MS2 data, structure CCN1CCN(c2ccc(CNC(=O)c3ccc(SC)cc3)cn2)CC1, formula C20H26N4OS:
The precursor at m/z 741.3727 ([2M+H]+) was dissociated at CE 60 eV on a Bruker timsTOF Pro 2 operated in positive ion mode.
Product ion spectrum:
300.115	100
204.149	97
301.112	16
98.095	12
205.157	4
